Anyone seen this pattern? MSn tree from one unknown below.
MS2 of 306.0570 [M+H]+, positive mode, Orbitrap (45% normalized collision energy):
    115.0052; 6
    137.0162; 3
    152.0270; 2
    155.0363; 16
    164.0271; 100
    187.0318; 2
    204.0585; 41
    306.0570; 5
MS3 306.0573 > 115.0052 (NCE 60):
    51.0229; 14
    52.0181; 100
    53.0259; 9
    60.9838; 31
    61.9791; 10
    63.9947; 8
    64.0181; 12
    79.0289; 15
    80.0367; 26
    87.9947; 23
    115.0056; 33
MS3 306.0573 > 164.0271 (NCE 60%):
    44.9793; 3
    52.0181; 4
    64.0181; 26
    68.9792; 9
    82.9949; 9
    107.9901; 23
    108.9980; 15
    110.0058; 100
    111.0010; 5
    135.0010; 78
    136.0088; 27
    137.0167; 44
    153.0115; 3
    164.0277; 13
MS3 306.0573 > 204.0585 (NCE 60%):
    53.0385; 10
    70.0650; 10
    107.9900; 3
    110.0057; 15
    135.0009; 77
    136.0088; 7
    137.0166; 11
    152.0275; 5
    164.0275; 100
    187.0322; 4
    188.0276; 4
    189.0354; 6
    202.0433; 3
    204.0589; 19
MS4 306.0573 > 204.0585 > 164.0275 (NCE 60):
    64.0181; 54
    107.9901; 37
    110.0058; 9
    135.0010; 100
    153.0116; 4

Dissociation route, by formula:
C13H13ClN5S+ -(C9H9N3S)-> C4H4ClN2+
C13H13ClN5S+ -(C6H7ClN2)-> C7H6N3S+
C13H13ClN5S+ -(C3H3ClN2)-> C10H10N3S+ -(C3H4)-> C7H6N3S+
1. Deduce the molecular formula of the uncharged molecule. C13H12ClN5S
2. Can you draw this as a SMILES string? c1nn(CC2CN(c3ncnc4ccsc34)C2)cc1Cl
